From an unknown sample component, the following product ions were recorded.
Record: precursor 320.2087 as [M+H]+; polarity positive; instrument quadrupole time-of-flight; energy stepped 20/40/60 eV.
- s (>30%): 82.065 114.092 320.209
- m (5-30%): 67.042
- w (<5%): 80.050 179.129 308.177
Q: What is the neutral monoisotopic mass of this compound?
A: 319.2008
Q: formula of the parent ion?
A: C16H26N5O2+
Q: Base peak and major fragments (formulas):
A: 179.129 C9H15N4+, 114.092 C6H12NO+, 82.065 C5H8N+, 67.042 C4H5N+
Q: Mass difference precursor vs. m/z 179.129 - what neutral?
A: C7H11NO2
Q: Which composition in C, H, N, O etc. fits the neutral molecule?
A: C16H25N5O2
Q: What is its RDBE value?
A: 7
Q: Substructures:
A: amide, methoxy, tertiary amine, aniline nitrogen, pyrrolidine
Q: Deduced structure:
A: COC1CC(C(=O)N2CCCN(c3cccnn3)CC2)N(C)C1
